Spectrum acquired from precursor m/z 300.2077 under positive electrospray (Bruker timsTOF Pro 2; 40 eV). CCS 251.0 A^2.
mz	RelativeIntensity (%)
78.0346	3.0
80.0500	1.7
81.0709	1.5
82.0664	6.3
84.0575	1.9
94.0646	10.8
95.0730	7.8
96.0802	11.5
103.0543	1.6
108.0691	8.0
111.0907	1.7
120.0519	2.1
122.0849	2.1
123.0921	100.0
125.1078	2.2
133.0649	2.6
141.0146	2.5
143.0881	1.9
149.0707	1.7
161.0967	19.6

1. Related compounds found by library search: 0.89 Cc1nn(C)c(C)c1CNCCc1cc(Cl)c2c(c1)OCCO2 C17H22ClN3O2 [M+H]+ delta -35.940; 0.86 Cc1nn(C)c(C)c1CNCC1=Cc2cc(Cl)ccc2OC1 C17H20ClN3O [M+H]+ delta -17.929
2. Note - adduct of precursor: [M+H]+
3. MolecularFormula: C18H25N3O
4. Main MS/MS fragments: 161.0967 C11H13O+; 123.0921 C7H11N2+; 108.0691 C6H8N2+; 95.0730 C6H9N+; 94.0646 C6H8N+
5. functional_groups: secondary amine, benzene ring, pyrazole
6. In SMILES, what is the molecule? c1cc2c(cc1CNCc1c(C)nn(C)c1C)CC(C)(C)O2
